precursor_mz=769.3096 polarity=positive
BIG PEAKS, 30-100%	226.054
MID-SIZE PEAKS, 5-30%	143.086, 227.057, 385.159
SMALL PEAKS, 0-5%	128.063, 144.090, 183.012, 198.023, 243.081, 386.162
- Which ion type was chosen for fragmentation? [2M+H]+
- Chemical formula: C21H24N2O3S
- Annotated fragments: 243.081 C18H11O+; 226.054 C10H12NO3S+; 143.086 C11H11+
- Molecular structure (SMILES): CCNS(=O)(=O)c1ccc(C)c(C(=O)N2CC3CCC2c2ccccc23)c1
- Instrument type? Bruker timsTOF Pro 2
- Which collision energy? 60 eV
- CCS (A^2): 264.6
